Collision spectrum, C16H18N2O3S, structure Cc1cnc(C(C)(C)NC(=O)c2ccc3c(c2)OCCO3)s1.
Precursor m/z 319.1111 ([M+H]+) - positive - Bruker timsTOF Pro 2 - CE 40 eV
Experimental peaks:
73.011 7
100.022 3
107.013 3
135.045 7
137.060 3
140.053 100
163.039 34
